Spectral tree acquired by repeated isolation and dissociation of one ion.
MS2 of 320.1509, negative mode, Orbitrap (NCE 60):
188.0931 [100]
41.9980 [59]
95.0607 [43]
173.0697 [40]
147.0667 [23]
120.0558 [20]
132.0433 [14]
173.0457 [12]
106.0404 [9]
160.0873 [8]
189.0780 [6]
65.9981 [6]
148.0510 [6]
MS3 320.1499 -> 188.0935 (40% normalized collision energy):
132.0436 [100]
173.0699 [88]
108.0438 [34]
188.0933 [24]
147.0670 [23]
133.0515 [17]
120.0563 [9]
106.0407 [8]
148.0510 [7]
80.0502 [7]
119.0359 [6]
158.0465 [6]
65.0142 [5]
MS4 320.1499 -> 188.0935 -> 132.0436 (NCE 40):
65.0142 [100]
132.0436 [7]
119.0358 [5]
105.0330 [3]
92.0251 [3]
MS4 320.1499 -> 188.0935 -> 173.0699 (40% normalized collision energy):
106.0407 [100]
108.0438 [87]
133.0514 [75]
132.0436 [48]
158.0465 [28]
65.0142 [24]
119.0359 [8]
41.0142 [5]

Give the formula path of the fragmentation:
C18H18N5O- -(C9H8O)-> C9H10N5- -(CH3)-> C8H7N5-
{"adduct": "[M-H]-", "formula": "C18H19N5O", "smiles": "Cc1ccc(C)c(C(=O)Nc2cnc(-n3nc(C)cc3C)nc2)c1"}
